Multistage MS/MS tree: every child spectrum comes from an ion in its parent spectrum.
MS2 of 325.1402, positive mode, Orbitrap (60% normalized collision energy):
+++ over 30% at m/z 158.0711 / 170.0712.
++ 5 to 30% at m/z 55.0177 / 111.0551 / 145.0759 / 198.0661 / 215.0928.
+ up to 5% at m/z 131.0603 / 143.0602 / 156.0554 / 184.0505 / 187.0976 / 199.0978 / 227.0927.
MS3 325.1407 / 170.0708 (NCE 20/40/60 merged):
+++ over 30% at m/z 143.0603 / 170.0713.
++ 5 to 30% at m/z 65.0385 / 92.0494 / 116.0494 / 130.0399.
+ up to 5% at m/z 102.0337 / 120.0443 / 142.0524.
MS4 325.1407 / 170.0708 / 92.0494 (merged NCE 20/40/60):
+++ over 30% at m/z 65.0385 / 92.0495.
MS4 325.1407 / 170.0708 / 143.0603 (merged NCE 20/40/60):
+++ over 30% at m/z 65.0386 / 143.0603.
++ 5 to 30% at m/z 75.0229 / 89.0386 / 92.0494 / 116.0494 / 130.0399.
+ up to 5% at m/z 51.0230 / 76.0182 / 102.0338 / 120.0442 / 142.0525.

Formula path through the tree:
C16H17N6O2+, minus C6H9N3O2 gives C10H8N3+, minus CHN gives C9H7N2+
{"adduct": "[M+H]+", "formula": "C16H16N6O2", "smiles": "Cc1noc(CCN2CC(O)=C(c3nc4ccccc4[nH]3)C2=N)n1"}
